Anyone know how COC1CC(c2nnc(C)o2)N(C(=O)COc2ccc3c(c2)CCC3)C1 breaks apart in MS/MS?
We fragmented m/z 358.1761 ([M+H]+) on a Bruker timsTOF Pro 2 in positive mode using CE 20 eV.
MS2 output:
100.076 : 97 (C5H10NO+)
147.081 : 282 (C10H11O+)
171.081 : 33
175.076 : 26 (C11H11O2+)
196.109 : 61 (C9H14N3O2+)
214.124 : 111 (C14H16NO+)
224.104 : 275 (C10H14N3O3+)
231.113 : 283
242.118 : 28 (C15H16NO2+)
246.150 : 138 (C15H20NO2+)
256.134 : 45 (C16H18NO2+)
274.145 : 725 (C16H20NO3+)
358.177 : 999 (C19H24N3O4+)
Collision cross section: 180.1
